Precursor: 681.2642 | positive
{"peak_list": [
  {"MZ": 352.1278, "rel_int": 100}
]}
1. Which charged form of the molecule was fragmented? [2M+Na]+
2. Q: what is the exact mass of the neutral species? 329.1376
3. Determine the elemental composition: C17H19N3O4
4. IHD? 10
5. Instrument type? Bruker timsTOF Pro 2
6. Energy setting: 20 eV
7. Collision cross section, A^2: 250.4
